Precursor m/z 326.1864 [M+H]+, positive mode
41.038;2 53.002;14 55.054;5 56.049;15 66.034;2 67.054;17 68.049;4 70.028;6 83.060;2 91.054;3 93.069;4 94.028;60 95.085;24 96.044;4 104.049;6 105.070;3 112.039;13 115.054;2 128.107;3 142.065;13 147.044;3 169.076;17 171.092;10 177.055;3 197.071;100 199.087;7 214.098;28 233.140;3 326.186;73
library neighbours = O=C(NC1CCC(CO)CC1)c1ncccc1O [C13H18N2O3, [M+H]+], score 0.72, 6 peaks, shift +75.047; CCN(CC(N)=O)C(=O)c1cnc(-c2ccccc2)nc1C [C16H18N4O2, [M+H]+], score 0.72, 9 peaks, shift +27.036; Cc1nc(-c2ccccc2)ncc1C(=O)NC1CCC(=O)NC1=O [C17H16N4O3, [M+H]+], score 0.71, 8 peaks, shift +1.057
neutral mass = 325.1790
candidate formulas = C10H25FN7O2P (0.0 ppm), C19H23N3O2 (+0.3 ppm), C9H21F2N9O2 (+1.5 ppm), C12H23N9S (-1.8 ppm), C13H29Cl2N5 (-2.7 ppm); 13 CHNOPSFCl formulas within 5 ppm
formula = C19H23N3O2
smiles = Cc1nc(-c2ccccc2)ncc1C(=O)NC1CCC(CO)CC1
instrument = Orbitrap ID-X
collision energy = NCE 20/45/60 merged
